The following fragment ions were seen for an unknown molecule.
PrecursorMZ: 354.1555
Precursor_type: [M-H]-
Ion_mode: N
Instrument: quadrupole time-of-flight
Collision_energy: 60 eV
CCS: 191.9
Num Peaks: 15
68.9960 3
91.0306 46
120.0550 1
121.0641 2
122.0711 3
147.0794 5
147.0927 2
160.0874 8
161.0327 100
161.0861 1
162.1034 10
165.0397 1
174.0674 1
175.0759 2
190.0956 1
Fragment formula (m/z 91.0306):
C5H3N2-
Based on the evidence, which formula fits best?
C16H20F3N5O
Unsaturation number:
8
What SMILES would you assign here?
CCc1nnc(C2CC(O)C(CNc3cccc(C(F)(F)F)n3)C2)[nH]1
